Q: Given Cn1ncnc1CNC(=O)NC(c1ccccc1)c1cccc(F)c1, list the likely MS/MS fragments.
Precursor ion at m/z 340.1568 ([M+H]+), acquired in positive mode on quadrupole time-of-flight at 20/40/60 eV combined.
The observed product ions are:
{185.0772 : 1.00 <C13H10F+> / 183.0613 : 0.20 <C13H8F+> / 170.0536 : 0.07 / 165.0708 : 0.74 / 139.0621 : 0.03 <C5H7N4O+> / 113.0830 : 0.28 <C4H9N4+> / 96.0568 : 0.12 / 84.0569 : 0.12 <C3H6N3+>}
CCS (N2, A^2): 184.2
